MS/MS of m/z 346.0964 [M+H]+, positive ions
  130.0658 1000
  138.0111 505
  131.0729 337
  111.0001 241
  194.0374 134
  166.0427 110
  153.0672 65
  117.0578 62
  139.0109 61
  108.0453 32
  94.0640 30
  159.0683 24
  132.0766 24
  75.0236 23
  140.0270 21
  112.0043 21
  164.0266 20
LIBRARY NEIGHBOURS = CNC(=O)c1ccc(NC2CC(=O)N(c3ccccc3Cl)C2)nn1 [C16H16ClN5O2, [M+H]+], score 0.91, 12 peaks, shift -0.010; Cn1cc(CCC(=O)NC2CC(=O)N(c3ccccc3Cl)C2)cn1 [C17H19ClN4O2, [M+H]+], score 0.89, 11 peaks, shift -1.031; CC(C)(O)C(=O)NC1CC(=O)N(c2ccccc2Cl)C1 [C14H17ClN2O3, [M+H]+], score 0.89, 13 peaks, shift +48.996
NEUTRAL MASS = 345.0880
CANDIDATE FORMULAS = C11H20FNO8S (-0.7 ppm), C17H16ClN3O3 (+3.2 ppm), C9H20ClN5O5S (+5.1 ppm), C13H20ClF3NO2P (+5.5 ppm), C11H15N5O8 (-8.5 ppm); 85 CHNOPSFCl formulas within 10 ppm
FORMULA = C17H16ClN3O3
FRAGMENTS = 194.0374 C10H9ClNO+, 166.0427 C9H9ClN+, 138.0111 C7H5ClN+, 130.0658 C9H8N+, 111.0001 C6H4Cl+
SMILES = Cn1ccc(C(=O)NC2CC(=O)N(c3ccccc3Cl)C2)cc1=O
INSTRUMENT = Bruker timsTOF Pro 2
COLLISION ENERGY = 60 eV
CCS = 184.2
